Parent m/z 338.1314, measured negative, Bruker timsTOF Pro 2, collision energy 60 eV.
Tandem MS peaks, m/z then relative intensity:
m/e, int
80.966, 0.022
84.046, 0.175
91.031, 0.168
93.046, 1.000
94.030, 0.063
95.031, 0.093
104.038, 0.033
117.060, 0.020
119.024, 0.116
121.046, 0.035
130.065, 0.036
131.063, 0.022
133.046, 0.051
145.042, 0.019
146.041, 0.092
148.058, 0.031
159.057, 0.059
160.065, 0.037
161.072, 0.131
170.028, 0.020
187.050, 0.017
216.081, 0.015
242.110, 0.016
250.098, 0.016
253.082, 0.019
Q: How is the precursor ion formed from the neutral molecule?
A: [M-H]-
Q: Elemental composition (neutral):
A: C19H18FN3O2
Q: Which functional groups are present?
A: amide, benzene ring, pyridine, aryl fluoride
Q: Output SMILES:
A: O=C(Nc1cc(C(=O)N2CCc3c(F)cccc3C2)ccn1)C1CC1
